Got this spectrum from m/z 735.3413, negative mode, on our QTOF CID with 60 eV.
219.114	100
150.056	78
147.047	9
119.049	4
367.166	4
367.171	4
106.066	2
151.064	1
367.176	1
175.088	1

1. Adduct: [2M-H]-
2. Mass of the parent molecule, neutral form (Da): 368.1736
3. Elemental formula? C21H24N2O4
4. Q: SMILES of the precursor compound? c1(NC(=O)CCc2ccccc2O)cccc(C(=O)N2CCOCC2)c1C
